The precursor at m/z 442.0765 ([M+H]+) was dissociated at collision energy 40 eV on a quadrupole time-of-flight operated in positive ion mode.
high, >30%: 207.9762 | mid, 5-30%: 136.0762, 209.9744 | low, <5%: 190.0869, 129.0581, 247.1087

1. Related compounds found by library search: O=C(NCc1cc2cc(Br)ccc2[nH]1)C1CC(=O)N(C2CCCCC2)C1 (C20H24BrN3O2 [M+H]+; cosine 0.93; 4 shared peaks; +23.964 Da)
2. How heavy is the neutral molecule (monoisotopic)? 441.0688
3. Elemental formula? C21H20BrN3O3
4. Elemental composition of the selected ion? C21H21BrN3O3+
5. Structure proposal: COc1ccc(N2CC(C(=O)NCc3cc4cc(Br)ccc4[nH]3)CC2=O)cc1
